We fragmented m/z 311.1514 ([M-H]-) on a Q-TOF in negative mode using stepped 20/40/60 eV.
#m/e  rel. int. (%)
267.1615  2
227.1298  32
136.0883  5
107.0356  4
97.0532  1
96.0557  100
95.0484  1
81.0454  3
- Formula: C17H20N4O2
- Can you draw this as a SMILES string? Cc1nnc(CN2Cc3ccccc3C(C(=O)O)C2)n1C1CC1
